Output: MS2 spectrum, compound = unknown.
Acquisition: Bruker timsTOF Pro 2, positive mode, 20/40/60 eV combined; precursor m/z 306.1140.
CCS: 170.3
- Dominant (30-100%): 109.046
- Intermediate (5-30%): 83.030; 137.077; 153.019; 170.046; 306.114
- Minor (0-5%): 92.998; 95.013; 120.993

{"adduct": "[M+H]+", "formula": "C16H16FNO4", "smiles": "Fc1ccc(CC(C)NC(=O)c2cc(C(=O)OC)co2)cc1", "name": "methyl 5-{[1-(4-fluorophenyl)propan-2-yl]carbamoyl}furan-3-carboxylate"}
